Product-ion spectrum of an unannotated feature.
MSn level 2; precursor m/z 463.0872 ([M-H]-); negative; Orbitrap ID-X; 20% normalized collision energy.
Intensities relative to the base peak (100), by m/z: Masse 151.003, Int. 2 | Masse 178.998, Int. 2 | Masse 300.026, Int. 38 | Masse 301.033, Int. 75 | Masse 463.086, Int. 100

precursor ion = C21H19O12-
formula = C21H20O12
np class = Shikimates and Phenylpropanoids; Flavonoids
smiles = C1(CO)OC(Oc2c(-c3ccc(O)c(O)c3)oc3cc(O)cc(O)c3c2=O)C(O)C(O)C1O
